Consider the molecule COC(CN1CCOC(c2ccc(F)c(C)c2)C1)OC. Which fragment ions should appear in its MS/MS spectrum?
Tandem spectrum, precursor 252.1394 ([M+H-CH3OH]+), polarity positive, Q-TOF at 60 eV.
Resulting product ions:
#ProductMz,Int.
109.0446,100
115.0545,66
133.0454,55
103.0552,27
123.0599,22
148.0564,18
91.0545,16
77.0392,13
149.0603,11
83.0292,10
102.0467,8
